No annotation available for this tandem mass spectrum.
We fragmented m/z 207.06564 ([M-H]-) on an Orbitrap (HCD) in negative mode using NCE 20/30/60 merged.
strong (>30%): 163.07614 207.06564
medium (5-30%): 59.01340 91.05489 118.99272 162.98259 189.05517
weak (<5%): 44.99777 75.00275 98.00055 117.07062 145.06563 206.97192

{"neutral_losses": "H2O (water) to 189.05517; CO2 (carbon dioxide) to 163.07614", "formula": "C11H12O4", "rdbe": "6", "groups": "carboxylic acid; benzene ring", "smiles": "O=C(O)CC(Cc1ccccc1)C(=O)O", "name": "2-benzylsuccinic acid"}
